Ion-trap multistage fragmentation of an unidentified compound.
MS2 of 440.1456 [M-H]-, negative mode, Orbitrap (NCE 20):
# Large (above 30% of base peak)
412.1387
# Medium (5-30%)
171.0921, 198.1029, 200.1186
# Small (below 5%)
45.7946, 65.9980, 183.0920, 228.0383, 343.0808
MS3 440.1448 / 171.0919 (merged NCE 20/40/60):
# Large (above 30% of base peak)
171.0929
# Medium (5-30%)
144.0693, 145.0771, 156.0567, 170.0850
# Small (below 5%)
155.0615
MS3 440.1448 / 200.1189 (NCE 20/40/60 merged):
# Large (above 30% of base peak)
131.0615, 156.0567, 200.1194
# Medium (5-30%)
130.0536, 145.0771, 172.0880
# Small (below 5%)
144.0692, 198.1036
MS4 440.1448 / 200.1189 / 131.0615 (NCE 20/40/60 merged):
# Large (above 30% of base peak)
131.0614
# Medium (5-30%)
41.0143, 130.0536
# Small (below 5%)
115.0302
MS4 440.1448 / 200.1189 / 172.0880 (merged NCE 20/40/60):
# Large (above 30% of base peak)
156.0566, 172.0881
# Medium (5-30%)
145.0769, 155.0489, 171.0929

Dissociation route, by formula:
C21H17F3N7O-, minus C10H6F3N5O gives C11H11N2-
C21H17F3N7O-, minus C9H3F3N4O gives C12H14N3-, minus C4H7N gives C8H7N2-
C21H17F3N7O-, minus C9H3F3N4O gives C12H14N3-, minus C2H4 gives C10H10N3-
Q: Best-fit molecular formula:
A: C21H18F3N7O
Q: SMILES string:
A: Cc1ccc2nc(C3CCCN3C(=O)c3cn(-c4ccc(C(F)(F)F)cn4)nn3)[nH]c2c1
